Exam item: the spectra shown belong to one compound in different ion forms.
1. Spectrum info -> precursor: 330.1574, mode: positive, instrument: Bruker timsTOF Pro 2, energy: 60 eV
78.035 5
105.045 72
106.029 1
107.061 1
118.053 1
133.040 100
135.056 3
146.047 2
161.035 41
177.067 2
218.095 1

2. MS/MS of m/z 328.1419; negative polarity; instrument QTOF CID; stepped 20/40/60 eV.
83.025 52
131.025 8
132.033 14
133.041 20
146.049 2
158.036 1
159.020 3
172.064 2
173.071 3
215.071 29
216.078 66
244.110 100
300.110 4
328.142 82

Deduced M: 329.1501 from 330.1574 as [M+H]+, 329.1492 from 328.1419 as [M-H]-.
- Empirical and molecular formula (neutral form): C16H19N5O3
- Assign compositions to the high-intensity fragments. from the [M+H]+ precursor, 161.035 C8H5N2O2+; 135.056 C7H7N2O+; 133.040 C7H5N2O+; 105.045 C6H5N2+
- Library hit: 2-ethoxy-N-[2-(5-methyl-1,2,4-oxadiazol-3-yl)propan-2-yl]-1H-1,3-benzodiazole-5-carboxamide
- Annotation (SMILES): CCOc1nc2cc(C(=O)NC(C)(C)c3noc(C)n3)ccc2[nH]1
